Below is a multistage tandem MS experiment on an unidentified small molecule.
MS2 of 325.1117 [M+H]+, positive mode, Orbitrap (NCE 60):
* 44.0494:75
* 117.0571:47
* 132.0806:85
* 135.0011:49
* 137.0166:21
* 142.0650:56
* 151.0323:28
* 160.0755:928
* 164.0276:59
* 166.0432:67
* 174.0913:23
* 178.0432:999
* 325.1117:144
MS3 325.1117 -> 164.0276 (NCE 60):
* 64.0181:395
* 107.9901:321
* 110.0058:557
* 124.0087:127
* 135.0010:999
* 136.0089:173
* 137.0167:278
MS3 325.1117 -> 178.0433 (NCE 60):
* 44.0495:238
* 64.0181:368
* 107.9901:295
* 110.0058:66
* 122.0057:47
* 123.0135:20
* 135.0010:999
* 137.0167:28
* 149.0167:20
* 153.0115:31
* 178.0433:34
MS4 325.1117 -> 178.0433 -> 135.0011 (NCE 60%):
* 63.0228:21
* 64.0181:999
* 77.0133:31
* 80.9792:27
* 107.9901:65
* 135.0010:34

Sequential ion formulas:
C17H17N4OS+ -(C10H11NO)-> C7H6N3S+
C17H17N4OS+ -(C9H9NO)-> C8H8N3S+ -(C2H5N)-> C6H3N2S+
FORMULA: C17H16N4OS
SMILES: C1C2CC(CN1c1ncnc3ccsc13)Cn1c2cccc1=O
